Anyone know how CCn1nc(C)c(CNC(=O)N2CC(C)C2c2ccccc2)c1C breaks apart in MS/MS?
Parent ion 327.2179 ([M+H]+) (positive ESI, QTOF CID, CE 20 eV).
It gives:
125.108 [100] 137.108 [48] 327.219 [40]
180.114 [12] 91.054 [6]
